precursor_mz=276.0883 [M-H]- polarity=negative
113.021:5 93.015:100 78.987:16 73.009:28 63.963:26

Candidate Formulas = C12H17F2NO2S (+2.8 ppm), C9H16ClF4N3 (-4.7 ppm), C9H16ClN5O3 (+5.1 ppm), C7H18ClF2N5S (+5.9 ppm); 21 CHNOPSFCl formulas within 10 ppm
Formula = C12H17F2NO2S
Smiles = CC(C)(C)C(NS(C)(=O)=O)c1ccc(F)cc1F
Instrument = Bruker timsTOF Pro 2
Collision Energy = 60 eV
Ccs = 158.2
